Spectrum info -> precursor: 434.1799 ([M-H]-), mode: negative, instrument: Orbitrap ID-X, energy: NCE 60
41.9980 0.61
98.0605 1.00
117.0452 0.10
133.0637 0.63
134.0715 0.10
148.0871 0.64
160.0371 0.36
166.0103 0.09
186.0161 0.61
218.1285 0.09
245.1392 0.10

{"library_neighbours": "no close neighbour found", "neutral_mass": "435.1882", "formula": "C21H24F3N5O2", "diagnostic_ions": "41.9980 = cyanate", "groups": "amide, urea, benzene ring, imidazole, trifluoromethyl", "smiles": "Cn1c(CNC(=O)C2CCC2)nc2c1CN(C(=O)Nc1ccc(C(F)(F)F)cc1)CC2"}
